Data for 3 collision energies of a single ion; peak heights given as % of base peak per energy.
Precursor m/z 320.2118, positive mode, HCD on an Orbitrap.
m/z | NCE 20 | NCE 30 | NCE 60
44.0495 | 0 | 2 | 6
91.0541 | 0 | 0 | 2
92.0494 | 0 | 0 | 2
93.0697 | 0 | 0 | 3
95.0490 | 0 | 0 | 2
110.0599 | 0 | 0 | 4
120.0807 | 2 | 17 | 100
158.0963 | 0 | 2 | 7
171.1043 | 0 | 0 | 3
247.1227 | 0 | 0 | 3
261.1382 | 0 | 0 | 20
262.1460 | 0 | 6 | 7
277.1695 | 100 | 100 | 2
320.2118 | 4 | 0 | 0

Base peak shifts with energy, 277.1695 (C19H21N2+) first, then 120.0807 (C8H10N+) at the top of the ramp.
adduct	[M+H]+
formula	C21H25N3
smiles	Cc1ccc2c(c1)c1c(n2CCc2ccc(C)nc2)CCN(C)C1
name	Dimebolin
